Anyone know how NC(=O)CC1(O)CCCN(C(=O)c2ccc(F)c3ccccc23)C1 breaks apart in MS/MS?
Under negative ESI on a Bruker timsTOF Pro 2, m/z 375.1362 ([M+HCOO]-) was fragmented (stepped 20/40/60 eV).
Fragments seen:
**+++ [over 30%]** 270.094 [C16H13FNO2-]
**++ [5 to 30%]** 145.046 [C10H6F-], 200.052 [C12H7FNO-], 227.039, 252.082, 329.130 [C18H18FN2O3-]
**+ [up to 5%]** 124.041, 200.059, 252.090
Ion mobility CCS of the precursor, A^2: 184.3
